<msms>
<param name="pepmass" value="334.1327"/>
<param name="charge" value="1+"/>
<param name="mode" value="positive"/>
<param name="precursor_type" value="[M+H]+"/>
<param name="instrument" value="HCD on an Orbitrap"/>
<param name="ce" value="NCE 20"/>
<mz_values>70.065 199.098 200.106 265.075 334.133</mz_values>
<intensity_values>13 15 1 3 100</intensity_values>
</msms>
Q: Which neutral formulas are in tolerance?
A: C15H19N5O2S (-1.6 ppm), C15H25ClNO3P (-1.9 ppm), C8H22ClFN7O2P (+2.7 ppm); 26 CHNOPSFCl formulas within 5 ppm
Q: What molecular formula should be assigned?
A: C15H19N5O2S
Q: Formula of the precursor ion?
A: C15H20N5O2S+
Q: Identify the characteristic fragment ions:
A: 70.065 = pyrrolinium (proline/pyrrolidine immonium)
Q: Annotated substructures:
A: sulfonamide; benzene ring; pyrrolidine
Q: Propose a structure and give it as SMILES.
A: C=CCNc1n[nH]c(-c2cccc(S(=O)(=O)N3CCCC3)c2)n1
